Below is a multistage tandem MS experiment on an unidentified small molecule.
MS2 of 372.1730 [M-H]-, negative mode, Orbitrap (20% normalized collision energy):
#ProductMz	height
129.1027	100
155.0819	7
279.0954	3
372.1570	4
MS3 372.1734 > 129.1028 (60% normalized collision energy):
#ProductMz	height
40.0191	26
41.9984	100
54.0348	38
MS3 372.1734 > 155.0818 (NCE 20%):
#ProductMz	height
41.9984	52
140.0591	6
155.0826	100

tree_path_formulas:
C20H23FN3O3- -(C14H10FNO2)-> C6H13N2O-
C20H23FN3O3- -(C13H12FNO)-> C7H11N2O2-
1. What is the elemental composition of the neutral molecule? C20H24FN3O3
2. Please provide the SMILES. CCCNC(=O)C(C)NC(=O)NCc1cccc(Oc2ccccc2F)c1
3. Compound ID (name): 2-[({[3-(2-fluorophenoxy)phenyl]methyl}carbamoyl)amino]-N-propylpropanamide
